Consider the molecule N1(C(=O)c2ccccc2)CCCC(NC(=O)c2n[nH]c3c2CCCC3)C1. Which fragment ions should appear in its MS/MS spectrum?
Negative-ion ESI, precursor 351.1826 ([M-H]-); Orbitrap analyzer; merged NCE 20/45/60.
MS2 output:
41.9981/0.167(CNO-) 119.0609/0.136(C7H7N2-) 120.0451/0.137(C7H6NO-) 121.0766/0.493(C7H9N2-) 351.1834/1.000
